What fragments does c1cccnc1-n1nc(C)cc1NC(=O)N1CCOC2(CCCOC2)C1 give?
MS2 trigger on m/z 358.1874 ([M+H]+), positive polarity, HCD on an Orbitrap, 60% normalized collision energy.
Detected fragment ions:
strong (>30%): 96.044 [C5H6NO+] 201.077 [C10H9N4O+]
medium (5-30%): 74.060 [C3H8NO+] 78.034 [C5H4N+] 130.065 145.076 158.071 [C9H8N3+] 160.051 [C8H6N3O+]
weak (<5%): 67.054 [C5H7+] 70.029 [C3H4NO+] 97.065 [C6H9O+] 105.045 131.060 131.073
